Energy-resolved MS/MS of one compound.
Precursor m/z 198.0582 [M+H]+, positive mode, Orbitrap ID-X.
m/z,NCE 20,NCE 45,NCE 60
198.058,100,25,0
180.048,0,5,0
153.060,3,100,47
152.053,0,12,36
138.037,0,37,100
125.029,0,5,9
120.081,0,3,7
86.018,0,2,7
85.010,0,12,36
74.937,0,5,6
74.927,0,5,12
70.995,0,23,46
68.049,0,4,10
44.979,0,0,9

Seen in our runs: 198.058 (C9H12NO2S+) tops the low-energy scan, 138.037 (C7H8NS+) tops the high-energy scan.
- What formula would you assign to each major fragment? 153.060 C8H11NS+; 152.053 C8H10NS+; 138.037 C7H8NS+
- Formula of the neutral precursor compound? C9H11NO2S
- What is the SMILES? Cc1nc(C2CC2)sc1CC(=O)O
- Name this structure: 2-(2-cyclopropyl-4-methyl-1,3-thiazol-5-yl)acetic acid
